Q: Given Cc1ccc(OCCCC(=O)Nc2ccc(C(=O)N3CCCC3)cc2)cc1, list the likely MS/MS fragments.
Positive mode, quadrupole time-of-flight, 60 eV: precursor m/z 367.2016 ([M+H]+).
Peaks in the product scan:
abundant, > 30 % | 92.0499 120.0449 160.0397 161.1079
less abundant, 5–30 % | 146.0239 146.0966 190.1103 231.1129
